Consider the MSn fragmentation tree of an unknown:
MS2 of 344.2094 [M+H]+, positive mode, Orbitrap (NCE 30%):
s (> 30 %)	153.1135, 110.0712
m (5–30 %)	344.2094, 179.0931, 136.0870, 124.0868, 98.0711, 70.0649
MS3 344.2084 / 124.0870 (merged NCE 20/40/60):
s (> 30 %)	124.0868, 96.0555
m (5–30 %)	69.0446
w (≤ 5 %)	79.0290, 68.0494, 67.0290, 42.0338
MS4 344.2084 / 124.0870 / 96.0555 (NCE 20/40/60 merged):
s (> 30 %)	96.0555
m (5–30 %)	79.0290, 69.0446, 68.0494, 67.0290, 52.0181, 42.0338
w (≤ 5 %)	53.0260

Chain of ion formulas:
C18H26N5O2+, minus C12H16N2O2 gives C6H10N3+, minus C2H4 gives C4H6N3+
FORMULA	C18H25N5O2
SMILES	CCC(C)Oc1ccc(NC(=O)N2CCCn3nc(N)cc3C2)cc1
